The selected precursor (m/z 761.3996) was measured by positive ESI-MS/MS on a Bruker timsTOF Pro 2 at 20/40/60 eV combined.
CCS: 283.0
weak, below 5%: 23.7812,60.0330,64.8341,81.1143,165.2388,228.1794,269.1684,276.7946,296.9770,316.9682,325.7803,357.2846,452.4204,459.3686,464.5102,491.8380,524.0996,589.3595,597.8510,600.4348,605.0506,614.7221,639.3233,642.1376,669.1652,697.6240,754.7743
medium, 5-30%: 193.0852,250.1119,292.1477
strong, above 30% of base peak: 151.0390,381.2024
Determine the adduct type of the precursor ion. [2M+H]+. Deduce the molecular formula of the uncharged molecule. C19H28N2O6. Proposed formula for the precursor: C38H57N4O12+. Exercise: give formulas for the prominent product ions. 381.2024 C19H29N2O6+; 193.0852 C11H13O3+; 151.0390 C8H7O3+. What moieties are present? carboxylic acid, amide, methoxy, tertiary amine, benzene ring, morpholine. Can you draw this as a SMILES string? O1CCN(C(=O)c2ccc(OC(C)C)c(OC)c2)CC1CN(C)CC(=O)O.
